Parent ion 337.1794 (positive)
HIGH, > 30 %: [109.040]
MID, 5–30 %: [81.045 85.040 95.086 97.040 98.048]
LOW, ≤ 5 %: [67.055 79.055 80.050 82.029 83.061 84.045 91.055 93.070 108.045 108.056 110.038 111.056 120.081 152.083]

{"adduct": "[M+H]+", "formula": "C15H21FN6O2", "precursor_ion": "C15H22FN6O2+", "fragments": "109.040 C5H5N2O+; 108.056 C5H6N3+; 97.040 C4H5N2O+; 95.086 C7H11+; 85.040 C3H5N2O+", "smiles": "Cc1nnc(Cn2nnc(C(=O)NCC3CCC(F)CC3)c2C)o1", "instrument": "Bruker timsTOF Pro 2", "collision_energy": "60 eV", "ccs": "185.7"}
